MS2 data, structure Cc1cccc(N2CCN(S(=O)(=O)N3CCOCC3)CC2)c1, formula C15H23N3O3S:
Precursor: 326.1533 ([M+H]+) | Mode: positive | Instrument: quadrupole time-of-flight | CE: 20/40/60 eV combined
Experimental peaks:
over 30%: m/z 134.097 [C9H12N+]; 175.123 [C11H15N2+]; 239.086 [C11H15N2O2S+]
5 to 30%: m/z 119.073 [C8H9N+]; 326.154 [C15H24N3O3S+]
up to 5%: m/z 91.055 [C7H7+]; 118.066 [C8H8N+]; 120.081 [C8H10N+]; 132.081 [C9H10N+]; 133.089 [C9H11N+]; 146.097 [C10H12N+]; 148.113 [C10H14N+]
Ion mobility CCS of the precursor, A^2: 173.9
